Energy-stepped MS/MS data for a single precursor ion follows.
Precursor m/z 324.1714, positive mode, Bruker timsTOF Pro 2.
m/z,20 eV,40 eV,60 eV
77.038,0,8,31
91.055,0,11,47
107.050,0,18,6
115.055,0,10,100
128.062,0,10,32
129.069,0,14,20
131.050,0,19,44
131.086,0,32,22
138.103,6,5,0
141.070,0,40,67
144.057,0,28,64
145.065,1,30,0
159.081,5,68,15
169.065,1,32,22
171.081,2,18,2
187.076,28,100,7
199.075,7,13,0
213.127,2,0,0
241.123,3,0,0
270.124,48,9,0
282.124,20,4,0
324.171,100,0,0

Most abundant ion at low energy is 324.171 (C19H22N3O2+); at high energy it is 115.055 (C9H7+).
State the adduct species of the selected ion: [M+H]+. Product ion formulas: 282.124 C16H16N3O2+, 270.124 C15H16N3O2+, 187.076 C12H11O2+, 171.081 C12H11O+, 169.065 C12H9O+, 159.081 C11H11O+, 145.065 C10H9O+, 144.057 C8H6N3+. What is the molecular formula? C19H21N3O2. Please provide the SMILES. O=C(Nc1cnn(CC2CC2)c1)C1CC12CCOc1ccccc12.
